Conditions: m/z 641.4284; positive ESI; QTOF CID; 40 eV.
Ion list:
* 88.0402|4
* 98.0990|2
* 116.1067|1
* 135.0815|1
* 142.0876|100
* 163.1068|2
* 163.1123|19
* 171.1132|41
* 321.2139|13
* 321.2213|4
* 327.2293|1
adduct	[2M+H]+
formula	C18H28N2O3
smiles	CCCOc1ccc(CNC(=O)N2CCCC(CO)C2)c(C)c1
